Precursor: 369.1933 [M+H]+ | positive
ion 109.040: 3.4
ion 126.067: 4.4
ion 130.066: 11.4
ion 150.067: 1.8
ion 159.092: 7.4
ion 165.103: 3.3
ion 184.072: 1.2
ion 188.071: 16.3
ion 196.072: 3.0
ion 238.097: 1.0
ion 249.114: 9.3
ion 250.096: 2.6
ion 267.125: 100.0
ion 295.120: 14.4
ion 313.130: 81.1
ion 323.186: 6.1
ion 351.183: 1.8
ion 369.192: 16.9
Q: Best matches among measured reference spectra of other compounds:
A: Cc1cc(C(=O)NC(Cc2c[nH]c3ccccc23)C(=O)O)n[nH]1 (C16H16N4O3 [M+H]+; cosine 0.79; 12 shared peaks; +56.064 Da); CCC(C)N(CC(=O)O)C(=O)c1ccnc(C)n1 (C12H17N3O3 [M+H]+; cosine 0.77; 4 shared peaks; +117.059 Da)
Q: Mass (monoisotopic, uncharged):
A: 368.1848
Q: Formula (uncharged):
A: C20H24N4O3
Q: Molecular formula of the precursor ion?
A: C20H25N4O3+
Q: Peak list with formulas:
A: 323.186 C19H23N4O+; 313.130 C16H17N4O3+; 295.120 C16H15N4O2+; 267.125 C15H15N4O+; 249.114 C15H13N4+; 188.071 C11H10NO2+; 159.092 C10H11N2+; 130.066 C9H8N+
Q: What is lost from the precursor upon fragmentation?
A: CH2O2 (formic acid (or H2O + CO)) to 323.186; C4H8 (butene) to 313.130
Q: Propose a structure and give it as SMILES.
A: Cc1cc(C(=O)NC(Cc2c[nH]c3ccccc23)C(=O)O)nn1C(C)(C)C
Q: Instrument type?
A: Bruker timsTOF Pro 2
Q: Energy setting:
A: 20 eV
Q: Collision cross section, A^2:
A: 188.1
